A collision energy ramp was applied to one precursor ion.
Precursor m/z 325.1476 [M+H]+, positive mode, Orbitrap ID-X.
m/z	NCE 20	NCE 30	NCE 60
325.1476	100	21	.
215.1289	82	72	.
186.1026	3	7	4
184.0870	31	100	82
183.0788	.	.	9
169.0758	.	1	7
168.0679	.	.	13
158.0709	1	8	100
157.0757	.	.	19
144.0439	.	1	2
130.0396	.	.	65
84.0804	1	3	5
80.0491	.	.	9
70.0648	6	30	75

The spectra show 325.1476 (C18H21N4S+) as the strongest signal at low energy, with 158.0709 (C9H8N3+) taking its place at high energy.
Which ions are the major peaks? 215.1289 C12H15N4+; 184.0870 C11H10N3+; 168.0679 C11H8N2+; 158.0709 C9H8N3+; 157.0757 C10H9N2+; 130.0396 C7H4N3+; 70.0648 C4H8N+. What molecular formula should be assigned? C18H20N4S. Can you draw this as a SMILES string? N#Cc1ncccc1N1CCC(N2CCc3sccc3C2)CC1.
